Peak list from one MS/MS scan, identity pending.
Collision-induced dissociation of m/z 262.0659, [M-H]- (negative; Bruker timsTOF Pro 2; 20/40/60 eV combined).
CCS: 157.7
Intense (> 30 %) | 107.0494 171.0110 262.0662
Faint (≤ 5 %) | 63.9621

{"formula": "C12H13N3O2S", "groups": "sulfonamide; benzene ring; pyridine", "smiles": "Nc1ccc(NS(=O)(=O)Cc2ccccc2)cn1"}
